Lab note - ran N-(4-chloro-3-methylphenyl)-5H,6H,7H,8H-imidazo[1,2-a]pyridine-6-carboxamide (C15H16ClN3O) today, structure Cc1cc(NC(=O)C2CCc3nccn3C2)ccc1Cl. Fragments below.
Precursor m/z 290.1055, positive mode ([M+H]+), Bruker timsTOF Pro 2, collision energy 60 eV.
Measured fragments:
peak 121.0771 1000, peak 140.0269 373, peak 154.0423 336, peak 81.0454 329, peak 109.0770 319, peak 107.0732 291, peak 106.0530 244, peak 125.0156 240, peak 91.0548 218, peak 95.0614 205, peak 113.0158 199, peak 119.0612 164, peak 77.0391 159, peak 82.0535 145, peak 105.0575 107, peak 126.0229 92
CCS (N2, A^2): 172.9
